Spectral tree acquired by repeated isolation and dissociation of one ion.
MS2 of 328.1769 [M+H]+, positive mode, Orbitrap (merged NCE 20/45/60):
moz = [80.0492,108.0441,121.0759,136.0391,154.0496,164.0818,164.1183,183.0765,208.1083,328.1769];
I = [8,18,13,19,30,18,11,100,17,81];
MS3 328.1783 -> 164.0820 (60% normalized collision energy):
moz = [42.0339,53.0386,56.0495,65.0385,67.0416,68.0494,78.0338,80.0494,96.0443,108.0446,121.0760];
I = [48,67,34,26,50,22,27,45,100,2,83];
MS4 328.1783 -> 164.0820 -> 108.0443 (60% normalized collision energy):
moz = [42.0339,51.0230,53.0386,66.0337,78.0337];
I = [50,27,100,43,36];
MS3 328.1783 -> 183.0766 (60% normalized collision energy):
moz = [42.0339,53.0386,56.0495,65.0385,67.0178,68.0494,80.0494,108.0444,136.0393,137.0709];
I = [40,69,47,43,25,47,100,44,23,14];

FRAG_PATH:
C17H22N5O2+ -(C9H12N2O)-> C8H10N3O+ -(C2H4N2)-> C6H6NO+
FORMULA	C17H21N5O2
SMILES	Cc1nn(C)c(=O)c(C(=O)N2CCN(c3ccccn3)CC2)c1C
